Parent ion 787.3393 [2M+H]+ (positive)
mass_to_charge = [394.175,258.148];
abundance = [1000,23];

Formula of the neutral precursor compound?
C20H22F3N3O2
Parent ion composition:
C40H45F6N6O4+
Instrument:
Bruker timsTOF Pro 2
CE:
40 eV
CCS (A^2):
261.6
